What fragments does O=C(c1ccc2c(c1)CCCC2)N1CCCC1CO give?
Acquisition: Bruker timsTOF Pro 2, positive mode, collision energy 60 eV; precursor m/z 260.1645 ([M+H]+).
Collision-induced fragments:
over 30% | 91.055, 116.062
5 to 30% | 103.055, 115.055, 128.063, 129.070, 131.086, 159.082
up to 5% | 65.039, 127.054
CCS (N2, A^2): 164.4
